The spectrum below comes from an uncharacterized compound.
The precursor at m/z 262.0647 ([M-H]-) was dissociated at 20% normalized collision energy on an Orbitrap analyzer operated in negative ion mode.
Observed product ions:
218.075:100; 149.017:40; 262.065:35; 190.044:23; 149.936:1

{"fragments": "218.075 C11H12N3S-, 190.044 C9H8N3S-, 149.017 C7H5N2S-", "formula": "C12H13N3O2S", "rdbe": "8", "smiles": "c1(N2CCCC2C(=O)O)ncnc2sc(C)cc12"}
